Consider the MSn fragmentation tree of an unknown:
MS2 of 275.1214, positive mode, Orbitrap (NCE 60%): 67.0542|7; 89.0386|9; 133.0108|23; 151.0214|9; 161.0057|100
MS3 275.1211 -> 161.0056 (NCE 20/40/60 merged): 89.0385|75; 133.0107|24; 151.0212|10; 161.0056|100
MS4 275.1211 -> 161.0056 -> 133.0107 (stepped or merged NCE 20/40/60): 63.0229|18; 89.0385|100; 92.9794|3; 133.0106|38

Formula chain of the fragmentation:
C15H19N2OS+ -(C6H14N2)-> C9H5OS+ -(CO)-> C8H5S+
ADDUCT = [M+H]+
FORMULA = C15H18N2OS
SMILES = CN(C(=O)c1cc2ccccc2s1)C(CN)C1CC1
